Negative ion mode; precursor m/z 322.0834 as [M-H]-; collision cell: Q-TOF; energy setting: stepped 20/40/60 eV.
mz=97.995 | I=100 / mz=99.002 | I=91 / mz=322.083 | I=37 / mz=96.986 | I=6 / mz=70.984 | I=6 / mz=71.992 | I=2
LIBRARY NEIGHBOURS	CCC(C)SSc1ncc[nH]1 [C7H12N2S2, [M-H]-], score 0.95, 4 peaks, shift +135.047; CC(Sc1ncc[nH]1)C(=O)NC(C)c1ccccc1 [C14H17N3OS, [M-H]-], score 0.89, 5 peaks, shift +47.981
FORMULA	C15H15F2N3OS
RDBE	9
SMILES	O=C1C(Sc2ncc[nH]2)CCCN1Cc1ccc(F)cc1F
